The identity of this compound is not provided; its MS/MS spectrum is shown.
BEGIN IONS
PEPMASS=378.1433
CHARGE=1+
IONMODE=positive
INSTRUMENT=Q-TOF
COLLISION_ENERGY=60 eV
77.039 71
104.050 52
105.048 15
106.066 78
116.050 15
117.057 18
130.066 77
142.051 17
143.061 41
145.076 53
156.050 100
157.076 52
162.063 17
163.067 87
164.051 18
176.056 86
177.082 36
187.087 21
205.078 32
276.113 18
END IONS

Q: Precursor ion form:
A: [M+H]+
Q: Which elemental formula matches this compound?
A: C19H18F3N3O2
Q: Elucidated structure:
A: CC(=O)Nc1ccc(NC2CCN(c3ccccc3)C2=O)c(C(F)(F)F)c1
